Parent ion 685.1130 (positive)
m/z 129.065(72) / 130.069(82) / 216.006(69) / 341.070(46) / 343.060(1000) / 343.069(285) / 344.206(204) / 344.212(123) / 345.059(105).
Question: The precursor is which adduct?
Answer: [2M+H]+
Question: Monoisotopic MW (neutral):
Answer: 342.0538
Question: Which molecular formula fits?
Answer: C15H16Cl2N2O3
Question: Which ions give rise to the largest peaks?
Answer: 129.065 C5H9N2O2+
Question: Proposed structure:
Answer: N1C(=O)CCC1C(=O)NC1CCCOc2c1ccc(Cl)c2Cl
Question: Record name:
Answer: (2R)-N-(8,9-dichloro-2,3,4,5-tetrahydro-1-benzoxepin-5-yl)-5-oxopyrrolidine-2-carboxamide
Question: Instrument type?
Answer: Bruker timsTOF Pro 2
Question: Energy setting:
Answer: 20 eV
Question: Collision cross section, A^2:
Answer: 241.4
